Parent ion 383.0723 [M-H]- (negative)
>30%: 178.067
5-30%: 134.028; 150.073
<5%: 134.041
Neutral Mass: 384.0791
Candidate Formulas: C24H13FO4 (-0.5 ppm), C16H17FN2O6S (+1.1 ppm), C10H21N6O4PS2 (-2.0 ppm), C10H15F6N4O3P (+2.6 ppm), C13H21FN2O6S2 (-7.6 ppm); 192 CHNOPSFCl formulas within 10 ppm
Formula: C16H17FN2O6S
Precursor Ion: C16H16FN2O6S-
Smiles: O=C(O)C1CS(=O)(=O)CCN1C(=O)C1CCN(c2ccc(F)cc2)C1=O
Instrument: Bruker timsTOF Pro 2
Collision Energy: 40 eV
Ccs: 187.3
